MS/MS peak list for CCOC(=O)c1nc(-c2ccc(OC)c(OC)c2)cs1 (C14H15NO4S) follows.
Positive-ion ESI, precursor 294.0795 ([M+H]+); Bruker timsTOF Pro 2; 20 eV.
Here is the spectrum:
TALL (over 30%)	248.038 [C12H10NO3S+] 294.080 [C14H16NO4S+] 220.044 [C11H10NO2S+] 266.049 [C12H12NO4S+]
SHORT (up to 5%)	205.019 [C10H7NO2S+] 189.025 [C10H7NOS+] 173.035 222.040
